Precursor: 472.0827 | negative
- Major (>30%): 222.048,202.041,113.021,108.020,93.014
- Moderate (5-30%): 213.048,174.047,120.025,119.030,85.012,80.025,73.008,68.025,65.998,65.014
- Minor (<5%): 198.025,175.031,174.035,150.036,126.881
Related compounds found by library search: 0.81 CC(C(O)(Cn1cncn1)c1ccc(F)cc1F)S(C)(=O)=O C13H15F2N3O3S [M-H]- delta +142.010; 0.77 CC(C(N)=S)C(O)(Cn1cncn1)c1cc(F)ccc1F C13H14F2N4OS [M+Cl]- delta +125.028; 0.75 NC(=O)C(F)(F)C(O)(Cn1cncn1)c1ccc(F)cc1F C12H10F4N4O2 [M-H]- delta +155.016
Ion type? [M+Cl]-
Molecular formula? C22H17F2N5OS
Key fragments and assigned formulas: 174.047 C9H5FN3-; 113.021 C6H3F2-; 108.020 C4H2N3O-; 93.014 C6H2F-; 80.025 C3H2N3-; 73.008 C6H-; 68.025 C2H2N3-; 65.014 C3HN2-
What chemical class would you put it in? Benzene and substituted derivatives / Phenylpropanes
Which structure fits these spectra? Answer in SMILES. CC(c1nc(-c2ccc(C#N)cc2)cs1)C(O)(Cn1cncn1)c1cc(F)ccc1F
Identify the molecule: Isavuconazole
Which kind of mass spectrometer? Orbitrap ID-X, MSn scans merged into one pseudo-MS2
Which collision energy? stepped or merged NCE 15/20/40/60
